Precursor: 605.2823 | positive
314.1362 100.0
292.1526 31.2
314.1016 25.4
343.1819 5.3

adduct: [2M+Na]+
neutral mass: 291.1471
formula: C16H21NO4
instrument: Bruker timsTOF Pro 2
collision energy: 40 eV
ccs: 230.1
